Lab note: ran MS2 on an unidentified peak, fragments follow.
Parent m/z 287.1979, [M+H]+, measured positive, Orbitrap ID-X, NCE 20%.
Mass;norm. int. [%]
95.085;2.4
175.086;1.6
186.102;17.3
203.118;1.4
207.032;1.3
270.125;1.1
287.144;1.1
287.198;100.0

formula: C15H22N6
smiles: Cc1nc(C2CCCN(c3cc(C(C)C)ncn3)C2)n[nH]1
